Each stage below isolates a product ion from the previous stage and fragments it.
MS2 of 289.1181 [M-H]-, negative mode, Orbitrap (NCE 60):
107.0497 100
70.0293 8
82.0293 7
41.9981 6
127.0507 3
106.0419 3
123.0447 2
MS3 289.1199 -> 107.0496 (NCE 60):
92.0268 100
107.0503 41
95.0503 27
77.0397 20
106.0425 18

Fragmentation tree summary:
C15H17N2O4- -(C8H10N2O3)-> C7H7O-
Question: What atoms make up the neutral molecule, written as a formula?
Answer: C15H18N2O4
Question: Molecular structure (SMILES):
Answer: Cc1ccc(OCCC(=O)NC2CCC(=O)NC2=O)cc1
